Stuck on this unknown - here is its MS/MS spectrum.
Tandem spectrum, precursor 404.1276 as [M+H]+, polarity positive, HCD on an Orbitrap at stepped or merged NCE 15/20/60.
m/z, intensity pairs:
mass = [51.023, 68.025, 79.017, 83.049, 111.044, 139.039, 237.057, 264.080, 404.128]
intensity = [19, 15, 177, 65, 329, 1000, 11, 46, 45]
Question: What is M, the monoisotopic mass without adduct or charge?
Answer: 403.1202
Question: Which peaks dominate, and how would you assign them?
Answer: 264.080 C12H14N3O2S+, 139.039 C7H7O3+, 111.044 C6H7O2+, 83.049 C5H7O+, 79.017 C5H3O+
Question: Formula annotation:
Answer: C19H21N3O5S
Question: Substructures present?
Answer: ester, methoxy, thioether, pyridine, furan, pyrimidine
Question: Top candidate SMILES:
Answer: CCCc1cnc2c(c1SCc1ccc(C(=O)OC)o1)c(=O)n(C)c(=O)n2C
